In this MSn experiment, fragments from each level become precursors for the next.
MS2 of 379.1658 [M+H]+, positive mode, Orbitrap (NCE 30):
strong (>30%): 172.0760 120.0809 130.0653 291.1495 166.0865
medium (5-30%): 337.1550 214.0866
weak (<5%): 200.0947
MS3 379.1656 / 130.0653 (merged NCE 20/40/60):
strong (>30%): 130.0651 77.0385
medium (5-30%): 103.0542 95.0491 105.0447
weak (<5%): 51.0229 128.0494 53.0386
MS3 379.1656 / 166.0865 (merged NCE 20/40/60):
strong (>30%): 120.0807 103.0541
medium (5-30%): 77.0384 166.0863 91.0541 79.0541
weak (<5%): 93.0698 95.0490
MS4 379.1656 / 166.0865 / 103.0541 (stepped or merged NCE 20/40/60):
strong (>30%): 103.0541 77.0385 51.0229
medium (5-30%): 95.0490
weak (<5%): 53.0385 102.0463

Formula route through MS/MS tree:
C22H23N2O4+, minus C13H15NO4 gives C9H8N+
C22H23N2O4+, minus C13H11NO2 gives C9H12NO2+, minus CH5NO2 gives C8H7+
Formula: C22H22N2O4
Smiles: CC(=O)c1cn(CCC(=O)NC(Cc2ccccc2)C(=O)O)c2ccccc12
Name: EiM08-13451
